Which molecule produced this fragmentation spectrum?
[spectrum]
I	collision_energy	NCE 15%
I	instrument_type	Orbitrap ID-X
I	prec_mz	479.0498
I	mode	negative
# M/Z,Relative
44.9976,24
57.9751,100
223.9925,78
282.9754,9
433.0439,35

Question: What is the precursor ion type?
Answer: [M+HCOO]-
Question: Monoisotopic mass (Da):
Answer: 434.0519
Question: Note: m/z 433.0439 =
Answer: C18H14FN4O4S2-
Question: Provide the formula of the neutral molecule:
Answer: C18H15FN4O4S2
Question: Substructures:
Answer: methoxy, aniline nitrogen, nitrile, sulfonamide, benzene ring, aryl fluoride
Question: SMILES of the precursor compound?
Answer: COc1ccc(CN(c2ncns2)S(=O)(=O)c2ccc(F)c(C#N)c2)c(OC)c1
